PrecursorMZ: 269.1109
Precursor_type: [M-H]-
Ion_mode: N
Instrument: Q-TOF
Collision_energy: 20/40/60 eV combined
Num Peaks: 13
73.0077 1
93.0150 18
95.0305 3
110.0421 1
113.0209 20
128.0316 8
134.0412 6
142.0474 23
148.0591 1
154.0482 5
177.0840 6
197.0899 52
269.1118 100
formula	C13H16F2N2O2
smiles	C(=O)(O)CCN1CCN(c2cc(F)ccc2F)CC1
